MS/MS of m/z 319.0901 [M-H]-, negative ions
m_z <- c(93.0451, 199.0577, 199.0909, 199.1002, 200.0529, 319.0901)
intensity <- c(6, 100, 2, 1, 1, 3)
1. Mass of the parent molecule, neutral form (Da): 320.0983
2. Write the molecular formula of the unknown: C19H16N2OS
3. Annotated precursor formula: C19H15N2OS-
4. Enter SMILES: O=C(Nc1ccncc1)C(Sc1ccccc1)c1ccccc1
5. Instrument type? Orbitrap ID-X
6. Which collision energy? NCE 20
